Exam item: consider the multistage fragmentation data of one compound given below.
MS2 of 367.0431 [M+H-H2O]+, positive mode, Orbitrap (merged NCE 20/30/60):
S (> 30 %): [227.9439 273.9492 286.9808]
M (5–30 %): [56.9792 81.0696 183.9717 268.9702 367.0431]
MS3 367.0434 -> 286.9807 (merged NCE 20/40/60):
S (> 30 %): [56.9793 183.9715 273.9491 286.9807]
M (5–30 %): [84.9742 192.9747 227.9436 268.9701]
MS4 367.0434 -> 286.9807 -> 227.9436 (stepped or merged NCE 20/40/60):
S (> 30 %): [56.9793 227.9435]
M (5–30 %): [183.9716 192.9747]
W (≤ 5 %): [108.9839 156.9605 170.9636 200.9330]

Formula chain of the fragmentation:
C17H17Cl2N2OS+ -(C6H8)-> C11H9Cl2N2OS+ -(C2H5NO)-> C9H4Cl2NS+
Elemental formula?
C17H18Cl2N2O2S
Write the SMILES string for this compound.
CN(CC1(O)CCCC1)C(=O)c1csc(-c2ccc(Cl)cc2Cl)n1
